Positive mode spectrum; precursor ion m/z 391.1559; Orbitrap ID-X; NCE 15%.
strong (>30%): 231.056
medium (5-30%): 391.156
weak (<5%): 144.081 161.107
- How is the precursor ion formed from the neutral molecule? [M+H]+
- Identify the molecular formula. C22H19FN4O2
- Annotated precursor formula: C22H20FN4O2+
- What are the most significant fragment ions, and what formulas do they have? 231.056 C12H8FN2O2+
- The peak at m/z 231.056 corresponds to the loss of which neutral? C10H12N2
- Structure, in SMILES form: O=C(Cn1cnc(-c2ccc(F)cc2)cc1=O)NCCc1c[nH]c2ccccc12
